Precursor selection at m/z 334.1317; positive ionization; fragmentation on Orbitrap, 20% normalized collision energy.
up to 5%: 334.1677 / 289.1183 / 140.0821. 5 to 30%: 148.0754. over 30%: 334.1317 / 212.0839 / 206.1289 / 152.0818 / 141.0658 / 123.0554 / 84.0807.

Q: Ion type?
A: [M+H]+
Q: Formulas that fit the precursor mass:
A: C17H20ClN3O2 (+0.1 ppm), C15H16FN5O3 (+2.1 ppm), C12H21Cl2N7 (+2.6 ppm), C12H23ClF3N3S (-2.7 ppm); 26 CHNOPSFCl formulas within 5 ppm
Q: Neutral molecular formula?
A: C17H20ClN3O2
Q: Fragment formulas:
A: 206.1289 C11H16N3O+, 152.0818 C7H10N3O+, 123.0554 C6H7N2O+
Q: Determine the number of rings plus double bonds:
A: 9
Q: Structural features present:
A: amide, benzene ring, piperidine, pyrazole, aryl chloride
Q: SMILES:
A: Cc1[nH]nc(C(=O)N2CCC(Oc3ccccc3Cl)CC2)c1C
